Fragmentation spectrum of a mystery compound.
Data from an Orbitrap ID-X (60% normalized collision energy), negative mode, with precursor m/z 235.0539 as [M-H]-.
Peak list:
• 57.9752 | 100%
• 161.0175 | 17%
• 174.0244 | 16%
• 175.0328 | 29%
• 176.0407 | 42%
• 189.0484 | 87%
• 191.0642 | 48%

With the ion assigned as [M-H]-, the free molecule has mass 235.0539 + 1.0073 = 236.0612.
10 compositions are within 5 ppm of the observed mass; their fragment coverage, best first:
C11H12N2O2S -3.3 ppm, 95%
C10H14ClFO3 -1.6 ppm, 66%
C5H11F3N2O5 -3.5 ppm, 66%
C9H14FO4P -0.8 ppm, 39%
We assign C11H12N2O2S, which fits the MS/MS peaks best (-3.3 ppm; RDBE = 7).
Main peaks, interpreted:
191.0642 C10H11N2S-, loss of carbon dioxide (CO2)
189.0484 C10H9N2S-, loss of formic acid (or H2O + CO) (CH2O2)
176.0407 C9H8N2S-, loss of C2H3O2
175.0328 C9H7N2S-, loss of C2H4O2
174.0244 C9H6N2S-, loss of C2H5O2
161.0175 C8H5N2S-, loss of C3H6O2
Hence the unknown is CCc1nc(C)c2c(C)c(C(=O)O)sc2n1, corresponding to C11H12N2O2S.
